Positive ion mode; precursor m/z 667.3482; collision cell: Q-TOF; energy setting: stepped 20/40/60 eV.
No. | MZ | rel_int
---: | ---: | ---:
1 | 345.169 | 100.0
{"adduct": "[2M+Na]+", "formula": "C19H22N4O", "precursor_ion": "C38H44N8NaO2+"}
